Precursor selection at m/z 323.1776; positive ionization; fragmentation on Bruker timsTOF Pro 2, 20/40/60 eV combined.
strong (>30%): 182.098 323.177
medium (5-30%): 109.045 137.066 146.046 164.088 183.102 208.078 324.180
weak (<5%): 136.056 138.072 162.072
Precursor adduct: [M+H]+
Give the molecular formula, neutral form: C17H23FN2O3
In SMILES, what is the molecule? O=C(NCC1CCOCC1)N1CCOC(c2cccc(F)c2)C1
